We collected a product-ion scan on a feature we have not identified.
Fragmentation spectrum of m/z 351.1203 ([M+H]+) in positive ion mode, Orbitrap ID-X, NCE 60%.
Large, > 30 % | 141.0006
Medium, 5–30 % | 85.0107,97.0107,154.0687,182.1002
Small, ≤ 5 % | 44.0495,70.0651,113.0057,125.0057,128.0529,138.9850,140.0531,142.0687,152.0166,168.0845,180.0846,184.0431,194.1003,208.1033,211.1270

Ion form [M+H]+; neutral M computed as 351.1203 - 1.0073 = 350.1130.
Even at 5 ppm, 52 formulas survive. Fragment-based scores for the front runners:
C14H23FN2O3S2 -1.1 ppm, 100%
C17H22N2O2S2 +2.2 ppm, 100%
C15H27O3PS2 -2.6 ppm, 74%
C16H27ClO2S2 -3.1 ppm, 72%
C16H24ClFO3S +3.3 ppm, 75%
Tie-break: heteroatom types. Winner C17H22N2O2S2 (+2.2 ppm, RDBE 8); runner-up C14H23FN2O3S2 needs more element kinds.
Interpretation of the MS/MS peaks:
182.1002 C10H16NS+, loss of C7H7NO2S
154.0687 C8H12NS+, loss of C9H11NO2S
141.0006 C6H5O2S+, loss of C11H18N2S
97.0107 C5H5S+, loss of C12H18N2O2S
85.0107 C4H5S+, loss of C13H18N2O2S
Possible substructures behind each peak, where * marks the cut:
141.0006 *Cc1ccsc1C(=O)O
97.0107 *Cc1ccsc1*
85.0107 *c1ccsc1*
Matched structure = 3-({3-[4-(propan-2-yl)-1,3-thiazol-2-yl]piperidin-1-yl}methyl)thiophene-2-carboxylic acid, C17H22N2O2S2, CC(C)c1csc(C2CCCN(Cc3ccsc3C(=O)O)C2)n1
